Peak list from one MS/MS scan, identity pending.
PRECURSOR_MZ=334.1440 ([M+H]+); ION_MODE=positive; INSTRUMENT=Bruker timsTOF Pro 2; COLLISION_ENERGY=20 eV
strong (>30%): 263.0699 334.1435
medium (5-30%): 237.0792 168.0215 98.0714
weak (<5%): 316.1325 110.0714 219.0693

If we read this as [M+H]+, the neutral should be 334.1440 - 1.0073 = 333.1367 Da.
Elemental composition C16H20ClN5O (+3.3 ppm, RDBE 9), picked from 55 formulas within 10 ppm.
Key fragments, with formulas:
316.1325 C16H19ClN5+, loss of water (H2O)
263.0699 C12H12ClN4O+, loss of pyrrolidine (C4H9N)
237.0792 C12H14ClN2O+, loss of C4H7N3
168.0215 C8H7ClNO+, loss of C8H14N4
98.0714 C4H8N3+, loss of C12H13ClN2O
Rough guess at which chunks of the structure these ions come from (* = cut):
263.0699 *C(=O)c1cc(Cl)ccc1NCc1nnc(C)n1C
237.0792 *CNc1ccc(Cl)cc1C(=O)N1CCCC1
168.0215 *CNc1ccc(Cl)cc1C(*)=O
98.0714 *c1nnc(C)n1C
Verdict: Cc1nnc(CNc2ccc(Cl)cc2C(=O)N2CCCC2)n1C (formula C16H20ClN5O).
